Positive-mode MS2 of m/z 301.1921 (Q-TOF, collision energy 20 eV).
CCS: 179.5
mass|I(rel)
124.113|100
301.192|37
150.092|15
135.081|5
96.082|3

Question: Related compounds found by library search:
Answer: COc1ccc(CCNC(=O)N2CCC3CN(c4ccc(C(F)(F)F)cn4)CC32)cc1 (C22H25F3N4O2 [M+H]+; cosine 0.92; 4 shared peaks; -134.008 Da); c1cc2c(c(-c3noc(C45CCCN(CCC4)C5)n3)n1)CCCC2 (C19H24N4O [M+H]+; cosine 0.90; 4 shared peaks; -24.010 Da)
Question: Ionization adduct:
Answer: [M+H]+
Question: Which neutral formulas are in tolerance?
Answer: C18H24N2O2 (+3.5 ppm), C13H22F2N6 (-8.6 ppm), C11H21FN8O (+8.6 ppm); 19 CHNOPSFCl formulas within 10 ppm
Question: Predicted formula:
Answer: C18H24N2O2
Question: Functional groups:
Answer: amide; benzene ring
Question: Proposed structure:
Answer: CCOc1cccc(CNC(=O)c2cc(C)n(CC)c2C)c1
